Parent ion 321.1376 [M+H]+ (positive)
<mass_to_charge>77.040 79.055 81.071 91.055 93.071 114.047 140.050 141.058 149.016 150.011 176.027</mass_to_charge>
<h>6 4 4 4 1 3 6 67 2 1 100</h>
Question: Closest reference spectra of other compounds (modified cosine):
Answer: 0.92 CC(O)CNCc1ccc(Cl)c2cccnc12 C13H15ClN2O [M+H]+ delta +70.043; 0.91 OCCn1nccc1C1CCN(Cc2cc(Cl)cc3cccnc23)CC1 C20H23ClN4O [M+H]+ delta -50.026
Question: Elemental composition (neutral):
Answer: C17H21ClN2O2
Question: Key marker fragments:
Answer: 91.055 = benzyl/tropylium; 77.040 = phenyl
Question: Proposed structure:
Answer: OCCC1(NCc2cc(Cl)cc3cccnc23)CCOCC1
Question: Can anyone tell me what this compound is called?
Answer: 2-(4-{[(6-chloroquinolin-8-yl)methyl]amino}oxan-4-yl)ethan-1-ol
Question: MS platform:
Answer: Bruker timsTOF Pro 2
Question: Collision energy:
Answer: 60 eV
Question: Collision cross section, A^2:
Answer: 173.3
